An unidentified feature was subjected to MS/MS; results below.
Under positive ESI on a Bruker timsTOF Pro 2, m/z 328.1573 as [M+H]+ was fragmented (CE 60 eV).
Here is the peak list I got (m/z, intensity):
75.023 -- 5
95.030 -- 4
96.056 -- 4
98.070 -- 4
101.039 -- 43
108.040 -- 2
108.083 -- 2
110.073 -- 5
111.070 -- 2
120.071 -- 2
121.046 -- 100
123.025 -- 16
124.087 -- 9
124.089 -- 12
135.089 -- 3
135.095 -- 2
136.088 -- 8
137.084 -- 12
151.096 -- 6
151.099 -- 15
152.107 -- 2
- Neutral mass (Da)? 327.1495
- Looking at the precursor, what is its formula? C17H19FN5O+
- Fragment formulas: 124.087 C6H10N3+; 95.030 C6H4F+; 75.023 C6H3+
- Give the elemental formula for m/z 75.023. C6H3+
- Interpret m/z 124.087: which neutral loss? C11H9FN2O
- Top-ranked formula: C17H18FN5O
- How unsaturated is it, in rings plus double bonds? 11
- Groups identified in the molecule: tertiary amine, benzene ring, aryl fluoride
- Suggested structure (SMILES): CCc1nnc2n1CCN(Cc1ncc(-c3ccc(F)cc3)o1)C2
